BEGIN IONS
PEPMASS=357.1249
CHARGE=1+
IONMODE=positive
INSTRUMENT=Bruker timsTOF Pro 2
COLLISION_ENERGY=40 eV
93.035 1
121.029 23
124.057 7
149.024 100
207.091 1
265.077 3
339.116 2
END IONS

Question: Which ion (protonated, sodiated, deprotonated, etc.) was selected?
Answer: [M+H]+
Question: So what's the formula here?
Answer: C19H17FN2O4
Question: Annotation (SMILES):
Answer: CN(C(=O)c1cccc(C(=O)O)c1)C1CCN(c2ccccc2F)C1=O
